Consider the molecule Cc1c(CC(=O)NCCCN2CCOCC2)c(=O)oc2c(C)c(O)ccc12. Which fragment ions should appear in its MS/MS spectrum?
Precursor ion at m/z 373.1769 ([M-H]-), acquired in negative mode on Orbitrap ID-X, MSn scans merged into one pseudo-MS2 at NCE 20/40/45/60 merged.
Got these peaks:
373.175   1.00 / 203.070   0.94 / 201.055   0.54 / 159.081   0.35 / 161.060   0.26 / 123.044   0.19 / 229.049   0.18 / 202.062   0.15 / 157.065   0.11 / 144.057   0.09 / 117.070   0.07 / 55.019   0.07
